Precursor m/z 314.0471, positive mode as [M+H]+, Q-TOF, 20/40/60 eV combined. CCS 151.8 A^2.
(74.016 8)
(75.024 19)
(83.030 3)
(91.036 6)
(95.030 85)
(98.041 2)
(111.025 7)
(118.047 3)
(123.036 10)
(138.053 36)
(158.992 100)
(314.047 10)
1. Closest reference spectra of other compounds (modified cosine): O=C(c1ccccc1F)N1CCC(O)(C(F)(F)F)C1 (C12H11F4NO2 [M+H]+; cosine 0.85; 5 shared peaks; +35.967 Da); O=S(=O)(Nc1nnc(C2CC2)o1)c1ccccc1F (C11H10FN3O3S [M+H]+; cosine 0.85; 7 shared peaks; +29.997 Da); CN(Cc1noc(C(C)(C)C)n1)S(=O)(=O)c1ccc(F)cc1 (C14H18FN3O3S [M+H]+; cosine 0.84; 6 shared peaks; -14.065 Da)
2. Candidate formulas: C11H11F4NO3S (+0.8 ppm), C6H15ClF2N3O5P (-2.5 ppm), C6H14F3N3O4S2 (+6.5 ppm), C17H9F2NOS (+8.1 ppm); 66 CHNOPSFCl formulas within 10 ppm
3. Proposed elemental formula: C11H11F4NO3S
4. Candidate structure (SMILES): O=S(=O)(NC1(C(F)(F)F)CCOC1)c1ccccc1F
